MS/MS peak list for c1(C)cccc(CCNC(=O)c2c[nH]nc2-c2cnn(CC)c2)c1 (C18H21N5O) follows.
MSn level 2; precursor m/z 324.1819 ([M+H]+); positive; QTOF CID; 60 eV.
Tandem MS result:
S 30-100%: 91.0545 [C7H7+], 106.0404 [C5H4N3+], 117.0702 [C9H9+], 119.0863 [C9H11+], 134.0352 [C6H4N3O+], 143.0354 [C7H3N4+], 161.0463 [C7H5N4O+], 162.0669
CCS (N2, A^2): 184.5
